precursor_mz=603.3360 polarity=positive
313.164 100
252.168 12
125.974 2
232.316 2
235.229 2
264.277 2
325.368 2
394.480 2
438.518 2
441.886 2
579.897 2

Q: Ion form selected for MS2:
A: [2M+Na]+
Q: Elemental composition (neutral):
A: C15H22N4O2
Q: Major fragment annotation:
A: 313.164 C15H22N4NaO2+
Q: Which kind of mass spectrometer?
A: Bruker timsTOF Pro 2
Q: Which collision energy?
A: 40 eV
Q: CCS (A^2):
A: 249.8
